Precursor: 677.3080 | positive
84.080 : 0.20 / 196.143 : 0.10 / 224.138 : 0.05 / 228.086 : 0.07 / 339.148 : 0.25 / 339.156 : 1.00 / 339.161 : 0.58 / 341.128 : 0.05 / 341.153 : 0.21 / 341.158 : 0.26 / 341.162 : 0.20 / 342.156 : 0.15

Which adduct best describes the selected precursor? [2M+H]+. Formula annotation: C16H23ClN4O2. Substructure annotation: amide; lactam; tertiary amine; piperazine; aryl chloride. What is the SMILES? Cn1cc(Cl)cc1C(=O)N1CCN(C2CCCCNC2=O)CC1. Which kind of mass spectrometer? Bruker timsTOF Pro 2. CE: 40 eV. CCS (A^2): 261.6.
